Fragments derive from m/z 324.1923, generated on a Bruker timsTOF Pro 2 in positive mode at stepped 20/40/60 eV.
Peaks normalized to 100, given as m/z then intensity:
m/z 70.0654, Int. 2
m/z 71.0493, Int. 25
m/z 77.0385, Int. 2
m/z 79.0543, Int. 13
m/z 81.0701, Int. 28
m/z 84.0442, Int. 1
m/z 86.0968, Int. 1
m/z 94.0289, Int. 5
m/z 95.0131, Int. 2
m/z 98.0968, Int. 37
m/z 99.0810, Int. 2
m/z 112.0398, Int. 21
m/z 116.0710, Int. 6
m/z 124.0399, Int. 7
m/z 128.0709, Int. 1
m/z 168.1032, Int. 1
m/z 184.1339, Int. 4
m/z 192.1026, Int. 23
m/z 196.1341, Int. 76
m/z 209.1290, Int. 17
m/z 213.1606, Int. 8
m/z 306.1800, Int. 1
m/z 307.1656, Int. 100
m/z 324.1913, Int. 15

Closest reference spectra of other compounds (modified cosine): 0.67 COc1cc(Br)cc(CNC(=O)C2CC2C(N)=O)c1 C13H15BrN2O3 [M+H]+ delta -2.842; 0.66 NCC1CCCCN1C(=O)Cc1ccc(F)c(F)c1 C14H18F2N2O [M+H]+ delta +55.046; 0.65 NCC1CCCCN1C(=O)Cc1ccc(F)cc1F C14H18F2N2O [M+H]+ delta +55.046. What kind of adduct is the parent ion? [M+H]+. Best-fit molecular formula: C16H25N3O4. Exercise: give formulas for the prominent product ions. 307.1656 C16H23N2O4+; 196.1341 C11H18NO2+; 98.0968 C6H12N+. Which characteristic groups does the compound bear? amide. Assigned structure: NC(=O)C1CC1C(=O)NCCC1(CNC(=O)C2CCCO2)CC1.
